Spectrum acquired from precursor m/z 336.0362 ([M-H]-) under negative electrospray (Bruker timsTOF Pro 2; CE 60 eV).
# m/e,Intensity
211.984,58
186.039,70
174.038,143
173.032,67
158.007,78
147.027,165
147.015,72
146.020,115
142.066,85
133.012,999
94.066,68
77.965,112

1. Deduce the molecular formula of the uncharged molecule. C15H15NO4S2
2. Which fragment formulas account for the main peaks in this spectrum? 211.984 C8H6NO2S2-; 133.012 C8H5S-; 94.066 C6H8N-; 77.965 NO2S-
3. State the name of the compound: 7-(1-benzothiophene-3-sulfonyl)-7-azabicyclo[2.2.1]heptane-2-carboxylic acid
4. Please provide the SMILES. O=C(O)C1CC2CCC1N2S(=O)(=O)c1csc2ccccc12
